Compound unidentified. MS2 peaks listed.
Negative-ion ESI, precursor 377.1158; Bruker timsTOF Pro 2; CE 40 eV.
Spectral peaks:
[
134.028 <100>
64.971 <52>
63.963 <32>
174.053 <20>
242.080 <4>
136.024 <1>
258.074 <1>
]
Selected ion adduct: [M-H]-. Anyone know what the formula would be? C16H21F3N2O3S. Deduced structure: Cc1cc(NC(=O)CCCS(=O)(=O)N2CCCC2)cc(C(F)(F)F)c1.
